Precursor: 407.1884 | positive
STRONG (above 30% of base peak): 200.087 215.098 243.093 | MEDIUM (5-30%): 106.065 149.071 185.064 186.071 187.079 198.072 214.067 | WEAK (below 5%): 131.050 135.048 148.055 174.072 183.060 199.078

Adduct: [M+H]+
Neutral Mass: 406.1805
Formula: C23H23FN4O2
Name: {3-[4-(6-fluoro-1H-indol-3-yl)-1,2,3,6-tetrahydropyridin-1-yl]-3-oxo-1-phenylpropyl}urea
Smiles: NC(=O)NC(CC(=O)N1CC=C(c2c[nH]c3cc(F)ccc23)CC1)c1ccccc1
Instrument: Bruker timsTOF Pro 2
Collision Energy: 40 eV
Ccs: 205.6
